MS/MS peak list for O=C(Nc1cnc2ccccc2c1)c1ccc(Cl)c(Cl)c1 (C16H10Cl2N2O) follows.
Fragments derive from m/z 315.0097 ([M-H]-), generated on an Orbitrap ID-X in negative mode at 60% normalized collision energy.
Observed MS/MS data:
BEGIN PEAKS
> 41.9980   100
> 141.0450   25
> 143.0607   12
> 144.9609   65
> 169.0398   80
> 315.0086   6
END PEAKS
